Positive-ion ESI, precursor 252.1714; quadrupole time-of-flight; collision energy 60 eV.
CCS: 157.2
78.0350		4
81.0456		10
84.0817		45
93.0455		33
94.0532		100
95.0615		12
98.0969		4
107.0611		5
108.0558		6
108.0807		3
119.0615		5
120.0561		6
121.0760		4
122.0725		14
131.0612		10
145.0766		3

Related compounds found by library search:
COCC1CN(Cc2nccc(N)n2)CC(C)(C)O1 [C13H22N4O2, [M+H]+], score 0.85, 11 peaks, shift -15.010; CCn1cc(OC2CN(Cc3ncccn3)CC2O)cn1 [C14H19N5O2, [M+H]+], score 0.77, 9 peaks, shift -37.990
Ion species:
[M+H]+
Neutral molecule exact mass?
251.1634
Formulas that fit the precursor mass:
C13H21N3O2 (+3.0 ppm), C11H26NO3P (-3.6 ppm), C8H22ClN7 (+6.4 ppm); 5 CHNOPSFCl formulas within 10 ppm
Which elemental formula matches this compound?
C13H21N3O2
Loss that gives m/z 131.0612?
C5H15NO2
Putative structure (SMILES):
C1C(COC)OC(C)(C)CN1Cc1ncccn1
